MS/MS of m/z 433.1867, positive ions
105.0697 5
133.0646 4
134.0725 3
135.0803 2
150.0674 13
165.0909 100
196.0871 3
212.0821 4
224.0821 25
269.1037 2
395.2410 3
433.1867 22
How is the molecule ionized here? [M+H]+. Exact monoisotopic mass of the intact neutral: 432.1798. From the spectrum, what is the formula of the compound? C24H24N4O4. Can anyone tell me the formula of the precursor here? C24H25N4O4+. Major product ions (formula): 224.0821 C13H10N3O+; 165.0909 C10H13O2+; 150.0674 C9H10O2+; 133.0646 C9H9O+; 105.0697 C8H9+. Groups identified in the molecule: amide, methoxy, benzene ring, pyridine, imidazole. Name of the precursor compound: N-[1-(3,4-DIMETHOXYPHENYL)ETHYL]-2-{2-OXO-3-PHENYL-1H,2H,3H-IMIDAZO[4,5-B]PYRIDIN-1-YL}ACETAMIDE. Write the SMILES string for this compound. n1(CC(=O)NC(C)c2ccc(OC)c(OC)c2)c(=O)n(-c2ccccc2)c2ncccc21. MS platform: Orbitrap ID-X. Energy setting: NCE 20/30/60 merged.
